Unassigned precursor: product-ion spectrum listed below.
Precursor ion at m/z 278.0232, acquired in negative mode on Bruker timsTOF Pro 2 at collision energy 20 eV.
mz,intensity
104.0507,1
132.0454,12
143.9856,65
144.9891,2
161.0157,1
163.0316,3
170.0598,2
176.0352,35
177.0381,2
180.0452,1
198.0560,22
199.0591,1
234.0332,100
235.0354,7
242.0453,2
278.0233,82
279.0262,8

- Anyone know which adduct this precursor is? [M-H]-
- So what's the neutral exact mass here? 279.0298
- formula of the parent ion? C13H9ClNO4-
- What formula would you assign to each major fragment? 234.0332 C12H9ClNO2-; 198.0560 C12H8NO2-; 176.0352 C9H6NO3-; 143.9856 C5H3ClNO2-; 132.0454 C8H6NO-
- Assign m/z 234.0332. C12H9ClNO2-
- Loss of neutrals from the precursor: CO2 (carbon dioxide) to 234.0332
- Give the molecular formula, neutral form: C13H10ClNO4
- Degrees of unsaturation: 9
- Structural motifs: carboxylic acid, amide, benzene ring, furan, aryl chloride
- Structure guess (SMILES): O=C(O)c1cccc(CNC(=O)c2ccc(Cl)o2)c1
